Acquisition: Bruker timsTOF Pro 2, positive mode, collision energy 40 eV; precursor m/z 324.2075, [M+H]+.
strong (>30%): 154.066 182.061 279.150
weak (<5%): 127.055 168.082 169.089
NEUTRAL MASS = 323.1998
FRAGMENTS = 279.150 C18H19N2O+; 182.061 C12H8NO+; 154.066 C11H8N+
FORMULA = C20H25N3O
GROUPS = amide; tertiary amine; benzene ring; pyridine; piperidine
SMILES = C1(CN(C)C)CCCCN1C(=O)c1cncc(-c2ccccc2)c1
